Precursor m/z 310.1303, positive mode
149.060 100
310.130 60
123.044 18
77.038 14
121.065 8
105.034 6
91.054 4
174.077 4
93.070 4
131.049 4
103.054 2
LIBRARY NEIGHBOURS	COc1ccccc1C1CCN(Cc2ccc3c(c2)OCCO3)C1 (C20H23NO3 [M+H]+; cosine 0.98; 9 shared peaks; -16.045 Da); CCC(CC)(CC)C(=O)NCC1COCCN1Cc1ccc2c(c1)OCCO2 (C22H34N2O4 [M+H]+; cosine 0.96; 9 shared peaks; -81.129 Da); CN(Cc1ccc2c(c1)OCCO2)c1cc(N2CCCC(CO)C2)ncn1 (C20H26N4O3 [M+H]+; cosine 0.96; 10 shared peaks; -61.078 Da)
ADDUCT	[M+H]+
CANDIDATE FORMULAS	C9H20F4N3O2P (+0.3 ppm), C16H15N5O2 (+1.5 ppm), C10H21Cl2N7 (-1.7 ppm), C10H17F2N5O4 (-5.9 ppm), C10H20ClN5O4 (+8.5 ppm); 32 CHNOPSFCl formulas within 10 ppm
FORMULA	C16H15N5O2
SMILES	c1cnn(-c2cncc(NCc3ccc4c(c3)OCCO4)n2)c1
INSTRUMENT	Bruker timsTOF Pro 2
COLLISION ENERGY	20/40/60 eV combined
CCS	177.8
